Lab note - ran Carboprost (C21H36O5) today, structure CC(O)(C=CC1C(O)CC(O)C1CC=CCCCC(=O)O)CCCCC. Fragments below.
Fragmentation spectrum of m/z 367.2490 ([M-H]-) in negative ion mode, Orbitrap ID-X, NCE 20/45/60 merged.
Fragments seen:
"m/z (Th)","intensity","annotation"
"41.0029","4","C2HO-"
"43.0186","3","C2H3O-"
"59.0135","5","C2H3O2-"
"83.0499","5","C5H7O-"
"111.0813","5","C7H11O-"
"165.1281","6","C11H17O-"
"171.1025","9","C9H15O3-"
"181.1233","4","C11H17O2-"
"209.1178","3","C12H17O3-"
"261.2224","3","C18H29O-"
"323.2215","8","C19H31O4-"
"367.2476","100","C21H35O5-"
